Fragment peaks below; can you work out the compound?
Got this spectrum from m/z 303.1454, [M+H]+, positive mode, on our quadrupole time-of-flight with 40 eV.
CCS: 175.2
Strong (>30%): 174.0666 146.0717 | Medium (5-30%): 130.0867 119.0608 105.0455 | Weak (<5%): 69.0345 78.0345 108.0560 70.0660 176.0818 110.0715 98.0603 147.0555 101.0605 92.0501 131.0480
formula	C15H18N4O3
smiles	COC(=O)C1(C)CN(C(=O)c2cnc3cc(C)nn3c2C)C1
